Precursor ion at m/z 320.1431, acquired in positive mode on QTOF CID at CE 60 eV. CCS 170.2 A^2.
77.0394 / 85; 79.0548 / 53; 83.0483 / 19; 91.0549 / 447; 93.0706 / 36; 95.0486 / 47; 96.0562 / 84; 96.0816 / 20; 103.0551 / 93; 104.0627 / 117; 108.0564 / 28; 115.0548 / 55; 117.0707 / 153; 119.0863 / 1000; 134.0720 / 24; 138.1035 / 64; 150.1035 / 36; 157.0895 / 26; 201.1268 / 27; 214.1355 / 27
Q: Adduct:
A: [M+H]+
Q: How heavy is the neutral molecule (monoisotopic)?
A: 319.1354
Q: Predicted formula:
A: C16H21N3O2S
Q: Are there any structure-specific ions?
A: 91.0549 = benzyl/tropylium, 77.0394 = phenyl
Q: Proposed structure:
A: Cc1ccc(CS(=O)(=O)c2nnc3n2CCCCC3)cc1C
